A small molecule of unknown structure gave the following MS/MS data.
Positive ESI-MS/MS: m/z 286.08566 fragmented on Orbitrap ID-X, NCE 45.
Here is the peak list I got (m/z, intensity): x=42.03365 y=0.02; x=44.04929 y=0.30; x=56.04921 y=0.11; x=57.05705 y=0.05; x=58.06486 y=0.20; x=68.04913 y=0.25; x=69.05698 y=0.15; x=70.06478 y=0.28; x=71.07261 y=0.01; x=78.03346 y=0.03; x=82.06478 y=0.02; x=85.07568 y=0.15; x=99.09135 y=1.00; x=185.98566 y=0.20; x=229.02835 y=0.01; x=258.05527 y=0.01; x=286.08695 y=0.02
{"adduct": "[M+H]+", "neutral_mass": "285.0783", "fragments": "185.98566 C6H4NO4S+, 99.09135 C5H11N2+, 70.06478 C4H8N+, 68.04913 C4H6N+, 44.04929 C2H6N+", "formula": "C11H15N3O4S", "smiles": "O=[N+]([O-])c1ccccc1S(=O)(=O)N1CCCNCC1"}
